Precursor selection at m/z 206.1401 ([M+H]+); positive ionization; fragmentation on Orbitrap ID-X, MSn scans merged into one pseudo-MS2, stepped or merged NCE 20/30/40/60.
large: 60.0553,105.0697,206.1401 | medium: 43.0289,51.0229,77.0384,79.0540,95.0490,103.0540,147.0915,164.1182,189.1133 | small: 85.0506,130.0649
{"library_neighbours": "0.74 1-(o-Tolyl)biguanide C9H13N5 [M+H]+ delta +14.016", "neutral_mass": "205.1327", "formula": "C10H15N5", "diagnostic_ions": "77.0384 = phenyl", "class": "Organic nitrogen compounds > Organonitrogen compounds > Guanidines", "smiles": "NC(N)=NC(N)=NCCc1ccccc1", "name": "Phenformin"}
